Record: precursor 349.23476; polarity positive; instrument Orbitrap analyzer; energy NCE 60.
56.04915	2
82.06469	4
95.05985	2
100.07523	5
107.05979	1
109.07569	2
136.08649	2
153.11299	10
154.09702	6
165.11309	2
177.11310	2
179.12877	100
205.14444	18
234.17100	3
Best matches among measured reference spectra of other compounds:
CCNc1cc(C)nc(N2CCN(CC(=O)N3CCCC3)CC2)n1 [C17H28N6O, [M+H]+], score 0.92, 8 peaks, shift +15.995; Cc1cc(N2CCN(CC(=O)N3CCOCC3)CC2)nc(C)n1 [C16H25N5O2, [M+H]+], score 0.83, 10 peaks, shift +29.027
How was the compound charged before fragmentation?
[M+H]+
exact_mass_neutral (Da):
348.2274
Possible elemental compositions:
C17H28N6O2 (+0.3 ppm), C12H29ClN10 (+2.8 ppm), C22H30F2O (+2.9 ppm); 11 CHNOPSFCl formulas within 5 ppm
Formula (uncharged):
C17H28N6O2
Characteristic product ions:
100.07523 = methylene-morpholinium
What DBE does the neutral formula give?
7
Please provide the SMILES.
Cc1cc(N(C)C)nc(N2CCN(CC(=O)N3CCOCC3)CC2)n1
Identify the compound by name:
2-{4-[4-(dimethylamino)-6-methylpyrimidin-2-yl]piperazin-1-yl}-1-(morpholin-4-yl)ethan-1-one
